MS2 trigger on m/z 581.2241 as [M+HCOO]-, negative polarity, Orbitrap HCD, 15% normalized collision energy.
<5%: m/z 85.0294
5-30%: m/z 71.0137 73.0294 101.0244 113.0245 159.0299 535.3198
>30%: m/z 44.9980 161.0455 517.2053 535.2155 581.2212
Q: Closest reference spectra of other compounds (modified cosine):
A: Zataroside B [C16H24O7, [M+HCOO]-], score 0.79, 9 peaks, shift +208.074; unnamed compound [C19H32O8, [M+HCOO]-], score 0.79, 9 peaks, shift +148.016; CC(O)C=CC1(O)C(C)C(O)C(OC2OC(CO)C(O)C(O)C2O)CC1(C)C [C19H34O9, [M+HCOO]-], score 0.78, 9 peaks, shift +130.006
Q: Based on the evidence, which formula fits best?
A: C27H36O11
Q: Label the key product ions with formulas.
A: 517.2053 C27H33O10-, 161.0455 C6H9O5-, 159.0299 C6H7O5-, 113.0245 C5H5O3-, 101.0244 C4H5O3-, 73.0294 C3H5O2-, 71.0137 C3H3O2-, 44.9980 CHO2-
Q: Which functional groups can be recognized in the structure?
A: alcohol, methoxy, glycoside, benzene ring
Q: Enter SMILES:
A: COc1ccc(C2Oc3c(OC)cc(CCCO)cc3C2COC2OC(CO)C(O)C(O)C2O)cc1OC
